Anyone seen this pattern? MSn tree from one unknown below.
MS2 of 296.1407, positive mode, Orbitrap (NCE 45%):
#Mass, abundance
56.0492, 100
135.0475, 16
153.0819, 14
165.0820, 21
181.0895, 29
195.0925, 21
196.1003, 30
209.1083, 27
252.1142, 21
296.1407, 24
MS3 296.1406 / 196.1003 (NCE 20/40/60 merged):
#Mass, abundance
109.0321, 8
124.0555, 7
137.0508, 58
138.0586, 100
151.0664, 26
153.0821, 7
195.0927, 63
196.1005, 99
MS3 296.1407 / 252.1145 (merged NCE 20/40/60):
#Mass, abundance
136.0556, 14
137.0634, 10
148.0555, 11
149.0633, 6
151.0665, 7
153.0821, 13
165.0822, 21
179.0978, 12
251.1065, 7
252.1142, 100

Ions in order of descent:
C14H19FN3O3+, minus C4H6NO2 gives C10H13FN2O+
C14H19FN3O3+, minus C2H4O gives C12H15FN3O2+
Adduct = [M+H]+
Formula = C14H18FN3O3
Smiles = NCC1CN(c2ccc(N3CCOCC3)c(F)c2)C(=O)O1
